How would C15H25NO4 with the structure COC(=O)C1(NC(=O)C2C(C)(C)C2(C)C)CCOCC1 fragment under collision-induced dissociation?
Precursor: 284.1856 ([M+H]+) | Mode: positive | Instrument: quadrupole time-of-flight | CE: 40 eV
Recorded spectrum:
'69.070' '5', '83.086' '9', '97.102' '32'
'125.096' '100'
